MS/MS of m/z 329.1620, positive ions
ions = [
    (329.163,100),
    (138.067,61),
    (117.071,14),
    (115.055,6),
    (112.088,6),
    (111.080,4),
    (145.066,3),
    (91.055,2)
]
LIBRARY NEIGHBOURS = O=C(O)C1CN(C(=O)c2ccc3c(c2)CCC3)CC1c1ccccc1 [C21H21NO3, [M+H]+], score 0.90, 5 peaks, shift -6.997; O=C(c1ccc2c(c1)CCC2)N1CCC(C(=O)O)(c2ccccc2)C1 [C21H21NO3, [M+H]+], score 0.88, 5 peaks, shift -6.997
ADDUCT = [M+H]+
FORMULA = C17H20N4O3
FRAGMENTS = 138.067 C6H8N3O+; 117.071 C9H9+; 115.055 C9H7+
DIAGNOSTIC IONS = 91.055 = benzyl/tropylium
SMILES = C1Oc2ccc(C3CCCN3C(=O)c3c(C)nn(C)c3N)cc2O1
NAME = 4-[2-(1,3-dioxaindan-5-yl)pyrrolidine-1-carbonyl]-1,3-dimethyl-1H-pyrazol-5-amine
INSTRUMENT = Bruker timsTOF Pro 2
COLLISION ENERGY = stepped 20/40/60 eV
CCS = 172.0
